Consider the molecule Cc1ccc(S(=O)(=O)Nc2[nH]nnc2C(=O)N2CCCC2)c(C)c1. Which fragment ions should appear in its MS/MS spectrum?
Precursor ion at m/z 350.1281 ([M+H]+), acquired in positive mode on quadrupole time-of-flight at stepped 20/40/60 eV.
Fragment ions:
[77.0391, 155] [C6H5+] [79.0548, 166] [103.0549, 148] [C8H7+]
[105.0706, 999] [C8H9+] [169.0328, 341] [C8H9O2S+] [180.0891, 76] [C7H10N5O+]
[244.0508, 76] [350.1284, 673] [C15H20N5O3S+]
